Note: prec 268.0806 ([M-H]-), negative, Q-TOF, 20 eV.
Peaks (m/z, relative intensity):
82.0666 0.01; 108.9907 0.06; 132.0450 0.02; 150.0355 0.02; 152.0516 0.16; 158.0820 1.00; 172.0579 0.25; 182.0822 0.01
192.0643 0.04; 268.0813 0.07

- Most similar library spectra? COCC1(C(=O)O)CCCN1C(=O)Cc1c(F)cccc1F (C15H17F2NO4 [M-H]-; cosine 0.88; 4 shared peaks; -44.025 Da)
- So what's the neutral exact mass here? 269.0875
- Molecular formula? C10H14F3NO4
- Present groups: carboxylic acid, amide, methoxy, pyrrolidine, trifluoromethyl
- Name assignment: 2-(methoxymethyl)-1-(3,3,3-trifluoropropanoyl)pyrrolidine-2-carboxylic acid
- SMILES: COCC1(C(=O)O)CCCN1C(=O)CC(F)(F)F
